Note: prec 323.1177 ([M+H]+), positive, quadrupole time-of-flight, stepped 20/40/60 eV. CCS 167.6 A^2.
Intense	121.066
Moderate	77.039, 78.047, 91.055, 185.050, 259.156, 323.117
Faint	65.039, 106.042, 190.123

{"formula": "C14H18N4O3S", "smiles": "COc1cccc(CS(=O)(=O)NC2CCCn3ncnc32)c1"}
